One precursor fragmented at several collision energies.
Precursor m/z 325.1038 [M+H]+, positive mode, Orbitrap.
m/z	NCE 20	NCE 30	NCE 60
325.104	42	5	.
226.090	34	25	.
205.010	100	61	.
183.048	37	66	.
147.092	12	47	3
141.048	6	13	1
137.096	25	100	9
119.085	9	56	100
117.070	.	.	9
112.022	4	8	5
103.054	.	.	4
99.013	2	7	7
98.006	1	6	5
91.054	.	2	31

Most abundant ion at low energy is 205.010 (C6H9N2O2S2+); at high energy it is 119.085 (C9H11+).
1. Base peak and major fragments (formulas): 226.090 C11H16NO2S+; 205.010 C6H9N2O2S2+; 183.048 C9H11O2S+; 141.048 C6H9N2S+; 119.085 C9H11+
2. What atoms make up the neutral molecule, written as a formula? C15H20N2O2S2
3. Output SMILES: Cc1cc(C)c(S(=O)(=O)N(C)CCc2nccs2)c(C)c1
